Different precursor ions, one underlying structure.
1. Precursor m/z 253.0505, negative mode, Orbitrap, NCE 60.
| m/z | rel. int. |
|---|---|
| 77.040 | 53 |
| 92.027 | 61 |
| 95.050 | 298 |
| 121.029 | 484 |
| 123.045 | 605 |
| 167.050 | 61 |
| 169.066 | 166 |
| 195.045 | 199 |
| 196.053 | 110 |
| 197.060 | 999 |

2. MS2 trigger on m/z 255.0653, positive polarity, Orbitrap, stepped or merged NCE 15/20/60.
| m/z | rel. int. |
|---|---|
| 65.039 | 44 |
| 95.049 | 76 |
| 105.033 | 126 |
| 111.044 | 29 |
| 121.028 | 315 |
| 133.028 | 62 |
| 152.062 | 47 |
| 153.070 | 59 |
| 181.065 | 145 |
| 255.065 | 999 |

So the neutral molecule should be 254.0578 from 253.0505 as [M-H]-, 254.0580 from 255.0653 as [M+H]+.
Q: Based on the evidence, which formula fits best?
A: C15H10O4
Q: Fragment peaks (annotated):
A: from the [M-H]- precursor, 95.050 C6H7O-, 92.027 C6H4O-, 77.040 C6H5-
Q: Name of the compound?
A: 3,4'-DIHYDROXYFLAVONE
Q: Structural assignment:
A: O=c1c(O)c(-c2ccc(O)cc2)oc2ccccc12
